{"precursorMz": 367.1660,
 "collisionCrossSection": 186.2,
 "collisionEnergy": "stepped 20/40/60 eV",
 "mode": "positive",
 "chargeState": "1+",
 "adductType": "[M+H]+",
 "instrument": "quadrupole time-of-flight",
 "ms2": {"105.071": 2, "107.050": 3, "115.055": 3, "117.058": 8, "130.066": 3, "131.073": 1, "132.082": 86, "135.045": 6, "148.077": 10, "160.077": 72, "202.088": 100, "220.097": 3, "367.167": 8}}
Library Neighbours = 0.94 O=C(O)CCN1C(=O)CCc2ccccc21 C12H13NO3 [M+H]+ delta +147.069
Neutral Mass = 366.1580
Formula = C21H22N2O4
Smiles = CN(Cc1ccc(C(=O)O)cc1)C(=O)CCN1C(=O)CCc2ccccc21
